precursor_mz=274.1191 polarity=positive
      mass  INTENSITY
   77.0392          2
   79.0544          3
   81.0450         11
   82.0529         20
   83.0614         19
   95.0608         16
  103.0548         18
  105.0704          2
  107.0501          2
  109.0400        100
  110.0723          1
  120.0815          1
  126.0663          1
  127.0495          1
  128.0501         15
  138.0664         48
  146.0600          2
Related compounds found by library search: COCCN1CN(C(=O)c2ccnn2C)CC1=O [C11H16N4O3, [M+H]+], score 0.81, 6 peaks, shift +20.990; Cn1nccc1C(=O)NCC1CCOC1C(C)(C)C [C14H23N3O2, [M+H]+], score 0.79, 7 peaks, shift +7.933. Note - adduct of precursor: [M+H]+. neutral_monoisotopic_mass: 273.1113. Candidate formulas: C14H15N3O3 (+1.8 ppm), C14H18ClF2N (+8.2 ppm), C9H21FNO5P (-8.5 ppm), C7H20FN5OS2 (+9.1 ppm); 25 CHNOPSFCl formulas within 10 ppm. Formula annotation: C14H15N3O3. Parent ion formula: C14H16N3O3+. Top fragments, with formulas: 138.0664 C6H8N3O+, 109.0400 C5H5N2O+, 103.0548 C8H7+, 83.0614 C4H7N2+, 82.0529 C4H6N2+. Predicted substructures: carboxylic acid; amide; benzene ring; pyrazole. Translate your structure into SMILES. Cn1nccc1C(=O)NCC(C(=O)O)c1ccccc1. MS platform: Bruker timsTOF Pro 2. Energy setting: 40 eV. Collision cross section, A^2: 165.2.
